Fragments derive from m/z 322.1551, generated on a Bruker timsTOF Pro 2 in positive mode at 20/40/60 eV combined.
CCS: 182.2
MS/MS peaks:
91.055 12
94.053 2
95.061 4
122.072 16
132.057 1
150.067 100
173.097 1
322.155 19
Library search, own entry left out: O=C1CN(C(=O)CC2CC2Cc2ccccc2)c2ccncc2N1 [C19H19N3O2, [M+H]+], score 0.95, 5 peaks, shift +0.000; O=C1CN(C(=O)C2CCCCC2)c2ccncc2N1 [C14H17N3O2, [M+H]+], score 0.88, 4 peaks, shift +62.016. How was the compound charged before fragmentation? [M+H]+. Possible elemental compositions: C19H19N3O2 (+0.3 ppm), C9H17F2N9O2 (+1.5 ppm), C12H24FN5S2 (+6.6 ppm), C12H24N3O5P (+7.7 ppm), C17H18F3N3 (+7.9 ppm); 34 CHNOPSFCl formulas within 10 ppm. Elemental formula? C19H19N3O2. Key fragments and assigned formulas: 150.067 C7H8N3O+; 122.072 C6H8N3+; 91.055 C7H7+. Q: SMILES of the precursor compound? O=C1CN(C(=O)CC2CC(c3ccccc3)C2)c2ccncc2N1.
